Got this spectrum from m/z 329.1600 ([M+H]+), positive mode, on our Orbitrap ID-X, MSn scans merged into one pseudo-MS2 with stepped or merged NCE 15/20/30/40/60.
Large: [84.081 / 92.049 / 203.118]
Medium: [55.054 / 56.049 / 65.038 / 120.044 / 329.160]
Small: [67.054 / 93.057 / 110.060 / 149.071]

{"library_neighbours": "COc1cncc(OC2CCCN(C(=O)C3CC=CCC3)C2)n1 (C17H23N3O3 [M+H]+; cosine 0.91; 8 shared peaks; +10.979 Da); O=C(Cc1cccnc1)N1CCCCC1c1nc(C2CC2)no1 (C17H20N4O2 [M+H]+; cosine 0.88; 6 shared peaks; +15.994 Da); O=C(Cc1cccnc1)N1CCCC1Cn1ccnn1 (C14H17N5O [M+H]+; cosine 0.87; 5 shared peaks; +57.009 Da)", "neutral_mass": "328.1535", "formula": "C17H20N4O3", "rdbe": "10", "smiles": "C(C(=O)N1CCCC(Oc2nccnc2OC)C1)c1cccnc1"}
